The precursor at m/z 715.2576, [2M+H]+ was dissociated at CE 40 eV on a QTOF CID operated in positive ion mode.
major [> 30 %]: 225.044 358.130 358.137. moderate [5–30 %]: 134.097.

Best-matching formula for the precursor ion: C38H41Cl2N6O4+
What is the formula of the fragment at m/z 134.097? C9H12N+
What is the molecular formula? C19H20ClN3O2
Which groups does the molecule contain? amide; lactam; benzene ring; pyridine; aryl chloride
Top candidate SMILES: Cc1cccc(N2CC(C(=O)N(C)c3ccc(Cl)cn3)CC2=O)c1C
